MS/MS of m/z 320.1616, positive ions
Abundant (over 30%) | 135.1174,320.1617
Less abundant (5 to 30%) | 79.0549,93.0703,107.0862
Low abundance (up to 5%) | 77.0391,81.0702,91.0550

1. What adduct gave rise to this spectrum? [M+H]+
2. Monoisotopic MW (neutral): 319.1532
3. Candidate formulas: C14H26NO5P (-1.7 ppm), C16H21N3O4 (+3.5 ppm), C14H23F2N3OS (+4.2 ppm), C11H22ClN7O2 (+6.2 ppm), C13H22F5NO2 (-8.6 ppm); 32 CHNOPSFCl formulas within 10 ppm
4. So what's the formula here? C16H21N3O4
5. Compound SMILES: COc1c(C(=O)NC2C3CC4CC(C3)CC2C4)[nH]c(=O)[nH]c1=O
6. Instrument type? Bruker timsTOF Pro 2
7. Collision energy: 20/40/60 eV combined
8. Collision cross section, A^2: 176.6
